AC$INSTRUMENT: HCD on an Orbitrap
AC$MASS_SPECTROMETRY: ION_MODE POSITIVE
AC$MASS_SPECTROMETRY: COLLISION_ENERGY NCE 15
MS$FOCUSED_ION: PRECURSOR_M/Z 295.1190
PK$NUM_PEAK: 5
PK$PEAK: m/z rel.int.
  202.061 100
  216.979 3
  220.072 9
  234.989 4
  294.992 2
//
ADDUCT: [M+H]+
FORMULA: C16H14N4O2
RDBE: 12
